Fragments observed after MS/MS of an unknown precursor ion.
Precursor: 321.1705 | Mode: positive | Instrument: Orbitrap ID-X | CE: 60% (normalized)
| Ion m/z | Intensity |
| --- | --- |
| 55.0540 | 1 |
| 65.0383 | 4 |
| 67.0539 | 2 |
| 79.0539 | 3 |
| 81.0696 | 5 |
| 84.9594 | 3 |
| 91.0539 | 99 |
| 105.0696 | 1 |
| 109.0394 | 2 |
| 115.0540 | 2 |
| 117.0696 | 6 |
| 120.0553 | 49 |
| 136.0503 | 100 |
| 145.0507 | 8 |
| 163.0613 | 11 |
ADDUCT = [M+H]+
FORMULA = C19H20N4O
SMILES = O=C(NCC1(Cc2ccccc2)CCC1)c1nccn2ccnc12
